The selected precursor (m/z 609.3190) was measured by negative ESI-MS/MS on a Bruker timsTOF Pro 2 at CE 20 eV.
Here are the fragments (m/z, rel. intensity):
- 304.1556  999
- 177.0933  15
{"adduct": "[2M-H]-", "formula": "C17H23NO4", "smiles": "Cc1ccccc1C(C)CC(=O)N1CCOC(CC(=O)O)C1"}
